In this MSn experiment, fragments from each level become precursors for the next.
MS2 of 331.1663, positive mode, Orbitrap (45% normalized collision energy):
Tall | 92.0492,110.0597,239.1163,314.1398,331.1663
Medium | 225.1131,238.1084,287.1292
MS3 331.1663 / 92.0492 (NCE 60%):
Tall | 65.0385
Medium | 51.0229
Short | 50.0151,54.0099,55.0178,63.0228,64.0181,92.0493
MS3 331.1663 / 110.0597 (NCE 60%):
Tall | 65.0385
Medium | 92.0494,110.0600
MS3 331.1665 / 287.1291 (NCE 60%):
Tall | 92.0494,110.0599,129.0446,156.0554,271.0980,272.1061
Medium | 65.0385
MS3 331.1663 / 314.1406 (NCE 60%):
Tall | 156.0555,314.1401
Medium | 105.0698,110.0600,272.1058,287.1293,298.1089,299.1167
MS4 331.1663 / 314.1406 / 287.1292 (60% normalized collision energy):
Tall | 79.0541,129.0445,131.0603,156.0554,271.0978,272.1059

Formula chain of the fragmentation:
C19H19N6+, minus C13H13N5 gives C6H6N+
C19H19N6+, minus CH4N2 gives C18H15N4+
C19H19N6+, minus H3N gives C19H16N5+, minus CHN gives C18H15N4+
- Ionized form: [M+H]+
- Elemental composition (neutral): C19H18N6
- Chemical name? 1-(3,4-dimethylphenyl)-N-(pyridin-2-ylmethyl)-1H-pyrazolo[3,4-d]pyrimidin-4-amine
- Any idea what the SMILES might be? Cc1ccc(-n2ncc3c(NCc4ccccn4)ncnc32)cc1C
